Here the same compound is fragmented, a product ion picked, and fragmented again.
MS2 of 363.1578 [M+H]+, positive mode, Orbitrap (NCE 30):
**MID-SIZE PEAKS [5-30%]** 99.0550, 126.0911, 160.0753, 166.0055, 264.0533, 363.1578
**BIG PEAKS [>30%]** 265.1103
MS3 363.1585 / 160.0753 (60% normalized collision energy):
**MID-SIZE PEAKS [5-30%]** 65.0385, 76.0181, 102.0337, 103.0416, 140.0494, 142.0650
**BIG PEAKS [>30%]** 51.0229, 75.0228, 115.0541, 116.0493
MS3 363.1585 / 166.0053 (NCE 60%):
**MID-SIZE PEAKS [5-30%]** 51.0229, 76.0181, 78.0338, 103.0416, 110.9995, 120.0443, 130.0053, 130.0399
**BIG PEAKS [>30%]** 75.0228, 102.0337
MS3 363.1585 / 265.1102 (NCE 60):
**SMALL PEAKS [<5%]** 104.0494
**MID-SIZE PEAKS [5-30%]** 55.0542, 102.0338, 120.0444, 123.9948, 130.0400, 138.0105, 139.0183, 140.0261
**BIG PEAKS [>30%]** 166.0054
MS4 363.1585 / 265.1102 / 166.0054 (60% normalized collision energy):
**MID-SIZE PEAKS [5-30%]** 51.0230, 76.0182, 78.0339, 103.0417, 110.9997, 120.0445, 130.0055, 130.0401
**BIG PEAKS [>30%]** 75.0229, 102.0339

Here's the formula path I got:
C18H24ClN4O2+, minus C8H14ClN3O gives C10H10NO+
C18H24ClN4O2+, minus C10H19N3O gives C8H5ClNO+
C18H24ClN4O2+, minus C4H6N2O gives C14H18ClN2O+, minus C6H13N gives C8H5ClNO+
Which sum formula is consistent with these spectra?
C18H23ClN4O2
Best-matching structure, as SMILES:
CCc1nnc(CNc2ccc(C(=O)N3CCCCC3C)c(Cl)c2)o1
